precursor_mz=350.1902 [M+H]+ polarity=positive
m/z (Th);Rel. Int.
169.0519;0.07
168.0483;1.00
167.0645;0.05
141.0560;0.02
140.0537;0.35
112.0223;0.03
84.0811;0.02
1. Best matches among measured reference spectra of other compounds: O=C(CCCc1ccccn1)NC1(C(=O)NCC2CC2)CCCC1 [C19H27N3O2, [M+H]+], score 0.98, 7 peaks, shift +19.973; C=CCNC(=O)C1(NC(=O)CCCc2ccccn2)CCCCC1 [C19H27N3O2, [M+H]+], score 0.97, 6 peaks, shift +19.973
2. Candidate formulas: C26H23N (-0.4 ppm), C18H27N3O2S (+1.5 ppm), C15H31N3O2S2 (-8.1 ppm); 38 CHNOPSFCl formulas within 10 ppm
3. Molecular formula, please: C18H27N3O2S
4. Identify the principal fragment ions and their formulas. 168.0483 C8H10NOS+; 167.0645 C8H11N2S+; 140.0537 C7H10NS+; 112.0223 C5H6NS+
5. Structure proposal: Cc1nc(CCCC(=O)NC2(C(=O)NCC3CC3)CCCC2)cs1
6. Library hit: N-(cyclopropylmethyl)-1-[4-(2-methyl-1,3-thiazol-4-yl)butanamido]cyclopentane-1-carboxamide
7. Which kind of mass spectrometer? Bruker timsTOF Pro 2
8. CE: 40 eV
9. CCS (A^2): 185.2
